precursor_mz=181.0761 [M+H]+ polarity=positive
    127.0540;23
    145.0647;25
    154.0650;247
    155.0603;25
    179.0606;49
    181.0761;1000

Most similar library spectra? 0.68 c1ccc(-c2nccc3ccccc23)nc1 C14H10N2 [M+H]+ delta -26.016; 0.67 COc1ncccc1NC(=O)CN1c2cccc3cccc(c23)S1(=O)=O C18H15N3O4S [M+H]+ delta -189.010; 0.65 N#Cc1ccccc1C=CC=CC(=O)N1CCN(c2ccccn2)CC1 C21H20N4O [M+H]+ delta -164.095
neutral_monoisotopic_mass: 180.0687
Candidate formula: C12H8N2
Class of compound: Phenanthrolines
Propose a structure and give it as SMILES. c1cnc2c(c1)ccc1cccnc12
Identified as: 1,10-phenanthroline
MS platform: Orbitrap ID-X
Energy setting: NCE 60
